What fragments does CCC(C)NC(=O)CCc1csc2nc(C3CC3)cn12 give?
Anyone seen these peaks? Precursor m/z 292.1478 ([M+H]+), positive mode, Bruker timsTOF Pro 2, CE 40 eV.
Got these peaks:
strong (>30%): 177.049 178.056 191.064 219.060 236.086 292.149
medium (5-30%): 96.045 112.022 118.065 139.033 140.041 141.049 145.077 150.035 151.034 159.092 163.033 165.049 191.028 193.080
CCS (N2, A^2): 170.4
